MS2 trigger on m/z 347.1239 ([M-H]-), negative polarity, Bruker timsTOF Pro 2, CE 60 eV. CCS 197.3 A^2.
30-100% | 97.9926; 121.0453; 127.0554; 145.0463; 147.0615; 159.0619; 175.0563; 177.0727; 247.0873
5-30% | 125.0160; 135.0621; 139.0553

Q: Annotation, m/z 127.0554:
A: C10H7-
Q: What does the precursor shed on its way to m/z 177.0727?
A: C7H10N2OS
Q: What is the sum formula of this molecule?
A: C18H21FN2O2S
Q: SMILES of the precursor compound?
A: c1cc(F)ccc1C1(C(=O)Nc2ncc(C(C)C)s2)CCOCC1
